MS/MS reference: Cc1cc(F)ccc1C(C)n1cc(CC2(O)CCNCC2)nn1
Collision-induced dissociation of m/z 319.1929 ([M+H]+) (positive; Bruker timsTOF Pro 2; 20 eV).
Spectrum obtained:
big peaks [over 30%]	137.077 [C9H10F+], 165.114, 183.125 [C8H15N4O+], 301.183 [C17H22FN4+]
mid-size peaks [5 to 30%]	108.082, 136.088, 319.194 [C17H24FN4O+]
small peaks [up to 5%]	272.156 [C16H19FN3+]
